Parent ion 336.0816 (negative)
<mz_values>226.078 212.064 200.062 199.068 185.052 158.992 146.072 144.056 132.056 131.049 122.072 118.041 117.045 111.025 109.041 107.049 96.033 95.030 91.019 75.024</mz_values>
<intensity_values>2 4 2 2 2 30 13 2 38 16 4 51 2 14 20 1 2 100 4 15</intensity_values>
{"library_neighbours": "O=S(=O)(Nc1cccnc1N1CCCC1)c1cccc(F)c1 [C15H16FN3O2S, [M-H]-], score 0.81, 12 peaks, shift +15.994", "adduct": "[M-H]-", "formula": "C15H16FN3O3S", "name": "3-fluoro-N-[2-(morpholin-4-yl)pyridin-3-yl]benzene-1-sulfonamide", "smiles": "O=S(=O)(Nc1cccnc1N1CCOCC1)c1cccc(F)c1", "instrument": "Bruker timsTOF Pro 2", "collision_energy": "60 eV", "ccs": "171.8"}
